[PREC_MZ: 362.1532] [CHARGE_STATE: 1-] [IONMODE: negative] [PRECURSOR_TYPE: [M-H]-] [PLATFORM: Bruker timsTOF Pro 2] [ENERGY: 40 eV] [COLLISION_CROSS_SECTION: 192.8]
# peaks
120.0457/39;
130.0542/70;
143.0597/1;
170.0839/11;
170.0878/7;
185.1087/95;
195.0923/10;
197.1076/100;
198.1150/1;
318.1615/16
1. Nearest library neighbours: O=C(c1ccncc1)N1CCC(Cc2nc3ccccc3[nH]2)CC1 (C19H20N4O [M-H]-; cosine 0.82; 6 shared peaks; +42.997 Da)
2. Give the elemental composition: C21H21N3O3
3. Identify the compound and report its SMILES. O=C(O)c1ccc(C(=O)N2CCC(Cc3nc4ccccc4[nH]3)CC2)cc1
